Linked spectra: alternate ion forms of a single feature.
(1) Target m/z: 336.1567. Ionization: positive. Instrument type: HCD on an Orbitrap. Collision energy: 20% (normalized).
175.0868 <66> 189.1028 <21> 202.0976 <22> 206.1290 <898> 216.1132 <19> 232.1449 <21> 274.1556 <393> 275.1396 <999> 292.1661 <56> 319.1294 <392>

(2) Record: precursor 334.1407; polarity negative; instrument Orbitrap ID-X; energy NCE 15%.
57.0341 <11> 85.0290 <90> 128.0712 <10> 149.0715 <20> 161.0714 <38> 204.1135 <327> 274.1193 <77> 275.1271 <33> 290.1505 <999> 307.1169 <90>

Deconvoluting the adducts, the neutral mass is 335.1494 from 336.1567 as [M+H]+; 335.1480 from 334.1407 as [M-H]-.
Q: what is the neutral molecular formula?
C16H21N3O5
Formula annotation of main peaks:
from the [M+H]+ precursor, 319.1294 C16H19N2O5+, 275.1396 C15H19N2O3+, 274.1556 C15H20N3O2+, 206.1290 C11H16N3O+, 175.0868 C10H11N2O+
Structural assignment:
COC(C)(C(=O)O)C(=O)N1CCN(c2ccc(C(N)=O)cc2)CC1
